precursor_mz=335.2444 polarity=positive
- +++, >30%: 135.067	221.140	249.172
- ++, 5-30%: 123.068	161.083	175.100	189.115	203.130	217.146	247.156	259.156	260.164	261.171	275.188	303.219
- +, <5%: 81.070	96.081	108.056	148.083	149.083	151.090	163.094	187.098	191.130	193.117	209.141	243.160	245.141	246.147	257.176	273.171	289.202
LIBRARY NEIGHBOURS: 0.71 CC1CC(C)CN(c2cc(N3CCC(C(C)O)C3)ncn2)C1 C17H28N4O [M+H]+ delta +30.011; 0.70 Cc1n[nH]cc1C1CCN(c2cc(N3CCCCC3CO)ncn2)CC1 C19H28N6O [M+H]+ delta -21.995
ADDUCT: [M+H]+
FORMULA: C18H30N4O2
PRECURSOR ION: C18H31N4O2+
FRAGMENTS: 275.188 C15H23N4O+; 249.172 C13H21N4O+; 221.140 C11H17N4O+; 217.146 C12H17N4+; 135.067 C6H7N4+
GROUPS: alcohol; methoxy; piperidine; pyrimidine
SMILES: COC1CCN(c2cc(N3CCC(C)(O)CC3)ncn2)CC1(C)C
NAME: 1-[6-(4-methoxy-3,3-dimethylpiperidin-1-yl)pyrimidin-4-yl]-4-methylpiperidin-4-ol
INSTRUMENT: Bruker timsTOF Pro 2
COLLISION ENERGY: 60 eV
CCS: 187.9
